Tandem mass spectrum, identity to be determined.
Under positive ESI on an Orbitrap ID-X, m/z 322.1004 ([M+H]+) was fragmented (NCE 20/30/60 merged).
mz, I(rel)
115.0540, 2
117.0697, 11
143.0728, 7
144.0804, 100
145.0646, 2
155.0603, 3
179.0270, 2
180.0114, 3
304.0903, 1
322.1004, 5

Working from [M+H]+: M = 322.1004 - 1.0073 = 321.0931 Da.
formula_candidates=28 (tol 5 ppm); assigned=C18H15N3OS; error=-1.4 ppm; rdbe=13
Explaining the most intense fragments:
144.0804 C10H10N+, loss of C8H6N2OS
143.0728 C10H9N+, loss of C8H7N2OS
Bond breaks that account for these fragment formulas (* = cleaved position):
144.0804 *CCc1c[nH]c2ccccc12
143.0728 *CCc1c[nH]c2ccccc12
Output: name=N-[2-(1H-indol-3-yl)ethyl]-1,3-benzothiazole-2-carboxamide; formula=C18H15N3OS; smiles=O=C(NCCc1c[nH]c2ccccc12)c1nc2ccccc2s1
